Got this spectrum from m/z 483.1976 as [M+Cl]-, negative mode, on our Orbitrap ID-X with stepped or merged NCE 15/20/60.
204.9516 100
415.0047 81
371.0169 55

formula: C26H29FN4O2
groups: amide, tertiary amine, benzene ring, pyrimidine, aryl fluoride
smiles: CC(C)c1nc2c(c(=O)n1CC(=O)NCc1ccc(F)cc1)CCN(Cc1ccccc1)C2
